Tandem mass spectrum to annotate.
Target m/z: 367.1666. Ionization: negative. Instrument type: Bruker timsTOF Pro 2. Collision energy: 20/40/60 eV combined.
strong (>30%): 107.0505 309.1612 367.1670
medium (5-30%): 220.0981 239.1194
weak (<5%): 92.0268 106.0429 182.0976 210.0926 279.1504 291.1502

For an [M-H]- ion, the uncharged species has mass 367.1666 + 1.0073 = 368.1739 Da.
Candidate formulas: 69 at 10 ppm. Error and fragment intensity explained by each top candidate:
C21H24N2O4 +0.7 ppm, 100%
C14H24N8O2S -1.1 ppm, 100%
C11H22F2N8O4 +1.8 ppm, 100%
Equal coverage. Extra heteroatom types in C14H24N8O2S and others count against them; C21H24N2O4 stands (+0.7 ppm, RDBE 11).
Fragment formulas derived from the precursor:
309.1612 C19H21N2O2-, loss of C2H2O2
291.1502 C19H19N2O-, loss of C2H4O3
239.1194 C15H15N2O-, loss of C6H8O3
182.0976 C13H12N-, loss of C8H11NO4
107.0505 C7H7O-, loss of C14H16N2O3
Fragmentation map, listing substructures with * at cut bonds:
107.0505 *Oc1cccc(C)c1
Taken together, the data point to Cc1cccc(OCC(=O)Nc2cccc(C(=O)N3CCCC(O)C3)c2)c1 (C21H24N2O4).
